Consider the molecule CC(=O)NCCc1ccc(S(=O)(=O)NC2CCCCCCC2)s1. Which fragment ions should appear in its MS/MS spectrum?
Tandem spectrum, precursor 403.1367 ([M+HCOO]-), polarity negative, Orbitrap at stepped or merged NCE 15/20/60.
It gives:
44.9979; 4
63.9622; 29
64.9701; 19
97.0117; 8
126.0383; 3
168.0489; 4
190.0908; 37
357.1307; 100
